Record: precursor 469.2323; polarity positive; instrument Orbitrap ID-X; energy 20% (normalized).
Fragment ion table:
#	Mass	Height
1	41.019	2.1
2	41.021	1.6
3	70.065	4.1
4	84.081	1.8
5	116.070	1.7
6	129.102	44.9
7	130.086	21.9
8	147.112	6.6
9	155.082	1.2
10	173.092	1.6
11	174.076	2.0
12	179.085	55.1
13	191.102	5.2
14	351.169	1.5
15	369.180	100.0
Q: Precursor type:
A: [M+H]+
Q: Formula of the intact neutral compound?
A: C26H32N2O6
Q: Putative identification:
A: Fmoc-N-Me-Orn(Boc)-OH
Q: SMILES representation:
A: CN(C(=O)OCC1c2ccccc2-c2ccccc21)C(CCCNC(=O)OC(C)(C)C)C(=O)O
